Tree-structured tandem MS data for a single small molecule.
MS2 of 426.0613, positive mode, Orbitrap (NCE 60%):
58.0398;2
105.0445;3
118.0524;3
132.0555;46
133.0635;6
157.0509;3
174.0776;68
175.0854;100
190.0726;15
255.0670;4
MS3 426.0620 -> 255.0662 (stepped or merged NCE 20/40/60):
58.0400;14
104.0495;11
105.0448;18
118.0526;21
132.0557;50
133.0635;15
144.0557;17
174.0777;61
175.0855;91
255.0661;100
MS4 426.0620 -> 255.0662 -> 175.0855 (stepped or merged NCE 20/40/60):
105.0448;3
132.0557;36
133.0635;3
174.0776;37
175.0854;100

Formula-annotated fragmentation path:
C15H14F2N7O2S2+ -(C7H3F2NS)-> C8H11N6O2S+ -(H2NO2S)-> C8H9N5+
Adduct: [M+H]+
Formula: C15H13F2N7O2S2
Name: Cdk1/2 Inhibitor III
Smiles: Nc1nc(Nc2ccc(S(N)(=O)=O)cc2)nn1C(=S)Nc1c(F)cccc1F
